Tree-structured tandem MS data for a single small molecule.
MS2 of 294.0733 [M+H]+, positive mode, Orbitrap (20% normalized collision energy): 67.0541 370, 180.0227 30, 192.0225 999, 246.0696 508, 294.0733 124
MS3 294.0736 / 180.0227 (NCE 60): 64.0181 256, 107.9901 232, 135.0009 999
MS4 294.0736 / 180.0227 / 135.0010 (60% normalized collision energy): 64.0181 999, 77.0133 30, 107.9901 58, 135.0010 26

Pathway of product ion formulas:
C13H16N3OS2+, minus C6H10S gives C7H6N3OS+, minus CH3NO gives C6H3N2S+
Q: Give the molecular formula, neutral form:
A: C13H15N3OS2
Q: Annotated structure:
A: CSCC1CCCN1C(=O)c1ncnc2sccc12
